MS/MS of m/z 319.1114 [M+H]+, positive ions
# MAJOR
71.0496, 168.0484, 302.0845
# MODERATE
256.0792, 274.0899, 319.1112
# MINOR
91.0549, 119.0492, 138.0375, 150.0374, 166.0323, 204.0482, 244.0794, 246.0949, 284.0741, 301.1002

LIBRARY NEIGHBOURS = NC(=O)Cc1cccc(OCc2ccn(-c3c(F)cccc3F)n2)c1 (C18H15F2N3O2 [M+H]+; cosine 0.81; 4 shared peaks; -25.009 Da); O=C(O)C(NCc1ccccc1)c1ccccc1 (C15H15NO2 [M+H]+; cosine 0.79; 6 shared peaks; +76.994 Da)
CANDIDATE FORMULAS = C16H18N2O3S (+1.0 ppm), C16H21ClF2S (+6.5 ppm), C14H17F3N2OS (+8.7 ppm); 64 CHNOPSFCl formulas within 10 ppm
FORMULA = C16H18N2O3S
SMILES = NC(=O)Cc1ccccc1OCc1csc(C2CCCO2)n1
INSTRUMENT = Bruker timsTOF Pro 2
COLLISION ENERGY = stepped 20/40/60 eV
CCS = 168.7
